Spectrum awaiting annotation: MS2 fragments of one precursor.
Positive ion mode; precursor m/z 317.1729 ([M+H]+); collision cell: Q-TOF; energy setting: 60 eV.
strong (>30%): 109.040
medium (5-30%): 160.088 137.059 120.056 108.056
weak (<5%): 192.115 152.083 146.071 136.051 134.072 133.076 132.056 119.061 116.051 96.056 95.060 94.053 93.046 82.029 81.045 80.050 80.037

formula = C15H20N6O2
smiles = COC1CC(CNC(=O)c2cnn(C)c2)N(c2ccncn2)C1
